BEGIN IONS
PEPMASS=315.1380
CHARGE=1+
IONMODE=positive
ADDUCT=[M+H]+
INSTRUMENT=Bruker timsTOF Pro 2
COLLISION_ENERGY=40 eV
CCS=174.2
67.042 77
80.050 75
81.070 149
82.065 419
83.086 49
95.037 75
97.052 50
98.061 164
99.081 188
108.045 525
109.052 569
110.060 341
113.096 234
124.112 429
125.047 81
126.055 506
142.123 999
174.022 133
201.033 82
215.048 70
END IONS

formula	C14H22N2O4S
smiles	COc1cncc(S(=O)(=O)N2CCC(O)CC(C)(C)C2)c1
